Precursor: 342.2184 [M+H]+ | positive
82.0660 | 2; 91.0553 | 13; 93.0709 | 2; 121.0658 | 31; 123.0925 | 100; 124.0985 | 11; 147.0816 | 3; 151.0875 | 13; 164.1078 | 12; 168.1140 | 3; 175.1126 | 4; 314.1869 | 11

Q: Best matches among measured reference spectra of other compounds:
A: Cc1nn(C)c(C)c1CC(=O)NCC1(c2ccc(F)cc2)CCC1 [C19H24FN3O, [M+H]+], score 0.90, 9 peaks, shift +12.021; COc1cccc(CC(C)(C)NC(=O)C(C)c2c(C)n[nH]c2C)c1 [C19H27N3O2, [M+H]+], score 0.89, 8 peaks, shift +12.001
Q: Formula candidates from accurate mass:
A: C12H29ClFN7O (+1.5 ppm), C20H27N3O2 (+2.3 ppm), C18H32NO3P (-2.5 ppm), C16H33ClFNO3 (-6.4 ppm), C10H31N9S2 (-9.6 ppm); 29 CHNOPSFCl formulas within 10 ppm
Q: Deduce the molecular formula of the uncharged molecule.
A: C20H27N3O2
Q: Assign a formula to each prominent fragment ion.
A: 151.0875 C8H11N2O+, 123.0925 C7H11N2+, 121.0658 C8H9O+
Q: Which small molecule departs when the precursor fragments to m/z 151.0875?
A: C12H17NO
Q: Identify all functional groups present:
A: amide; methoxy; benzene ring; pyrazole
Q: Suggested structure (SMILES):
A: COc1ccccc1C1(CNC(=O)Cc2c(C)nn(C)c2C)CCC1
Q: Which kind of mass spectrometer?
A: Bruker timsTOF Pro 2
Q: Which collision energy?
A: 40 eV
Q: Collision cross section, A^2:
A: 187.7
